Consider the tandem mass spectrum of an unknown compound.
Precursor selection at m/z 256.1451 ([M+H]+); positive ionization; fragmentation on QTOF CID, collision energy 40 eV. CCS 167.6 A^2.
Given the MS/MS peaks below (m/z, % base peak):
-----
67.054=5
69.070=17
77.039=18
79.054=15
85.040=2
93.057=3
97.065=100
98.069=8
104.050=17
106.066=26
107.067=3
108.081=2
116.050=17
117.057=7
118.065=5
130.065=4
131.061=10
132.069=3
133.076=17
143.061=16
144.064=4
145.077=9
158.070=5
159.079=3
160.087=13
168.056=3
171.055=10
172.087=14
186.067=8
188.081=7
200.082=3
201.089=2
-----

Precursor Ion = C15H18N3O+
Fragments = 172.087 C10H10N3+, 171.055 C10H7N2O+, 160.087 C9H10N3+, 143.061 C9H7N2+, 97.065 C6H9O+, 79.054 C6H7+, 77.039 C6H5+, 69.070 C5H9+
Formula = C15H17N3O
Name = 2,2-dimethyl-N-(1-phenyl-1H-pyrazol-4-yl)cyclopropane-1-carboxamide
Smiles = n1(-c2ccccc2)cc(NC(=O)C2CC2(C)C)cn1
